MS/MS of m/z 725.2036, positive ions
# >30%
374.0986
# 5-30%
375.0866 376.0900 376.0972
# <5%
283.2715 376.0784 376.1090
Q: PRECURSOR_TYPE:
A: [2M+Na]+
Q: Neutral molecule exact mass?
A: 351.1075
Q: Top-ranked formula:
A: C16H21N3O2S2
Q: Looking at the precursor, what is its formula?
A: C32H42N6NaO4S4+
Q: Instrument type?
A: Bruker timsTOF Pro 2
Q: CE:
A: 20 eV
Q: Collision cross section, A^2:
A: 278.7
